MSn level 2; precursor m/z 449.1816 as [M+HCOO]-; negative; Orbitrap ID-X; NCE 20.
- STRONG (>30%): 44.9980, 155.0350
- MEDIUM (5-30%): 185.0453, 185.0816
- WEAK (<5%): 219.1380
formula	C22H28O7
fragments	219.1380 C14H19O2-, 155.0350 C7H7O4-, 44.9980 CHO2-
class	Naphthofurans
groups	ester, lactone, alcohol, methoxy
smiles	COC(=O)C=CC=CC(=O)OC1C=C2COC(=O)C2(O)C2(C)CCCC(C)(C)C12
